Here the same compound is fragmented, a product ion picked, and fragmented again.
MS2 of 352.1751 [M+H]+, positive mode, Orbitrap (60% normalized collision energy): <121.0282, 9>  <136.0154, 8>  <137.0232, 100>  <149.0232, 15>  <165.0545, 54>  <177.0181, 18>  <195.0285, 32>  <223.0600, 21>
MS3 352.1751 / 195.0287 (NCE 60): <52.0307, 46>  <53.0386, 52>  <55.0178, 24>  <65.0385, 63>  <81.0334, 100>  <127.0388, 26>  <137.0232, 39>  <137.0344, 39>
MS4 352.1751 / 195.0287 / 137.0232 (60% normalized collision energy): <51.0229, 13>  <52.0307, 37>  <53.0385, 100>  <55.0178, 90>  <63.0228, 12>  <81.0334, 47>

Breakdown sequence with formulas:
C18H26NO6+, minus C9H19NO gives C9H7O5+, minus C2H2O2 gives C7H5O3+
{"formula": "C18H25NO6", "smiles": "CCOc1cc(C(=O)N(C)CC2CCCCO2)ccc1OCC(=O)O"}
